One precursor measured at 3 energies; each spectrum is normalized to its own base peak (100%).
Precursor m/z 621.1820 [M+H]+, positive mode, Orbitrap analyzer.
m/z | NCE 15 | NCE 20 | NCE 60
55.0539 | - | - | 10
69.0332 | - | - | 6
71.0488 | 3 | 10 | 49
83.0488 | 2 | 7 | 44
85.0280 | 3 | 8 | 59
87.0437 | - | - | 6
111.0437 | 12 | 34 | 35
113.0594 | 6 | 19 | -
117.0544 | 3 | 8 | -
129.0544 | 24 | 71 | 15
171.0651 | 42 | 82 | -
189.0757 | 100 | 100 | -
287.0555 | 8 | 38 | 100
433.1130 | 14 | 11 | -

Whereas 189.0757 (C8H13O5+) is the most intense fragment under gentle conditions, 287.0555 (C15H11O6+) prevails under harsh ones.
Formula: C29H32O15
Class: Flavonoids / Flavonoid glycosides
Np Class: Shikimates and Phenylpropanoids; Flavonoids
Smiles: CC(=O)OC1C(O)C(C)OC(Oc2c(-c3ccc(O)cc3)oc3cc(OC4OC(C)C(O)C(O)C4O)cc(O)c3c2=O)C1O
